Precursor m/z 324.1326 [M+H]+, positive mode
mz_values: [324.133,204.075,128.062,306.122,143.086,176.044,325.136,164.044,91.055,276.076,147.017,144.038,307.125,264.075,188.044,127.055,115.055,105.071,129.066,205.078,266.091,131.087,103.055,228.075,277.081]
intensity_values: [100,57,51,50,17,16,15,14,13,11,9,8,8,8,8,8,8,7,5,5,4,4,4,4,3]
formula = C16H16F3N3O
fragments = 306.122 C16H15F3N3+, 276.076 C14H9F3N3+, 264.075 C13H9F3N3+, 204.075 C8H9F3N3+, 188.044 C7H5F3N3+, 176.044 C6H5F3N3+, 164.044 C5H5F3N3+, 147.017 C5H2F3N2+
smiles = FC(F)(F)c1ccnc(N2CC(C)OC(c3ccccc3)C2)n1
instrument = Bruker timsTOF Pro 2
collision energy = stepped 20/40/60 eV
ccs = 173.7
